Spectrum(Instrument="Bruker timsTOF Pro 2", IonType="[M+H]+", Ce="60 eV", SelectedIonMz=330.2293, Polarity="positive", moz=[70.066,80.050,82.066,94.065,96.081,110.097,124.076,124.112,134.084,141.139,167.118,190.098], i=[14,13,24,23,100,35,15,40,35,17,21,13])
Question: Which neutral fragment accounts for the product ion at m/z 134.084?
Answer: C10H18N3O
Question: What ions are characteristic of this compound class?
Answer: 70.066 = pyrrolinium (proline/pyrrolidine immonium)
Question: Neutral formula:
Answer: C18H27N5O
Question: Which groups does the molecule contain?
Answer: tertiary amine; urea; piperidine; pyrrolidine; pyrimidine
Question: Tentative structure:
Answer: CN1CCC2CCN(C(=O)NCCc3cnc(C4CC4)nc3)C2C1
